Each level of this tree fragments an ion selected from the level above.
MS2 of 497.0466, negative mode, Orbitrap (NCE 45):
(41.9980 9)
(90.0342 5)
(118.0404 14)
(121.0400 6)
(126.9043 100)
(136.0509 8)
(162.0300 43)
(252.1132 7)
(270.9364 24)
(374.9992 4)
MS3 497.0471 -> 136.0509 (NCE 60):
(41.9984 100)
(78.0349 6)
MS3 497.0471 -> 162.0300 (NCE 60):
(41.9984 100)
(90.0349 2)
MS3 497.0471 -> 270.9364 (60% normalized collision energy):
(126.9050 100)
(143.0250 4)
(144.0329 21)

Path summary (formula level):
C22H18IN4O2- -(C16H12INO)-> C6H6N3O-
C22H18IN4O2- -(C15H14IN)-> C7H4N3O2-
C22H18IN4O2- -(C14H14N2O)-> C8H4IN2O-
Question: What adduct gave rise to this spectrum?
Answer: [M-H]-
Question: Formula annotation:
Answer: C22H19IN4O2
Question: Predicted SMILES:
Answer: Cc1ccc(C2Nc3ccc(I)cc3C(=O)N2NC(=O)c2ccncc2)c(C)c1
